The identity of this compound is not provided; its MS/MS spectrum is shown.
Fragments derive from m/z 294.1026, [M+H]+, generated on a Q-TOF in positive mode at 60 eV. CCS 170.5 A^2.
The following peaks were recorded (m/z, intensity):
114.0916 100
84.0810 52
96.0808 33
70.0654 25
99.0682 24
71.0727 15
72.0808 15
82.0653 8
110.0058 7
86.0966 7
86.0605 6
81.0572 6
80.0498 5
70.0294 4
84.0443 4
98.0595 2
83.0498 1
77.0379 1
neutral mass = 293.0946
precursor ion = C12H16N5O2S+
fragments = 114.0916 C6H12NO+; 96.0808 C6H10N+; 84.0810 C5H10N+; 71.0727 C4H9N+; 70.0654 C4H8N+
formula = C12H15N5O2S
groups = amide, morpholine, thiophene
name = 1-(2-methylmorpholin-4-yl)-2-[5-(thiophen-2-yl)-2H-1,2,3,4-tetrazol-2-yl]ethan-1-one
smiles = CC1CN(C(=O)Cn2nnc(-c3cccs3)n2)CCO1
